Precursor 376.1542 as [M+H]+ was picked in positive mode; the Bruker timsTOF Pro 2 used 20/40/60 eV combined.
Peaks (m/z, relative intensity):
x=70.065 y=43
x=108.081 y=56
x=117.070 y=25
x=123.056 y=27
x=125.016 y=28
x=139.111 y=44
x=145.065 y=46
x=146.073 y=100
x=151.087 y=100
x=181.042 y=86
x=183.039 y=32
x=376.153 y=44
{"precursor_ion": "C18H23ClN5O2+", "fragments": "181.042 C10H10ClO+; 145.065 C10H9O+; 125.016 C7H6Cl+; 117.070 C9H9+; 70.065 C4H8N+", "formula": "C18H22ClN5O2", "groups": "amide; secondary amine; benzene ring; pyrrolidine; aryl chloride", "name": "N-(9-chloro-2,3,4,5-tetrahydro-1-benzoxepin-5-yl)-5-methyl-1-(pyrrolidin-3-yl)-1H-1,2,3-triazole-4-carboxamide", "smiles": "C1CNCC1n1nnc(C(=O)NC2CCCOc3c(Cl)cccc32)c1C"}
